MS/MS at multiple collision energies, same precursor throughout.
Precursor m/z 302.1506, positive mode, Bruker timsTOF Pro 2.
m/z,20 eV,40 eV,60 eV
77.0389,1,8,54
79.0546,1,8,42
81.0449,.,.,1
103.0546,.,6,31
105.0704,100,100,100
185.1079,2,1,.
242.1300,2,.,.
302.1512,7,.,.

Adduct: [M+H]+
Fragments: 105.0704 C8H9+, 103.0546 C8H7+, 79.0546 C6H7+, 77.0389 C6H5+
Formula: C16H19N3O3
Smiles: C(=O)(CN(Cc1ccccc1C)C(=O)Cn1cccn1)OC
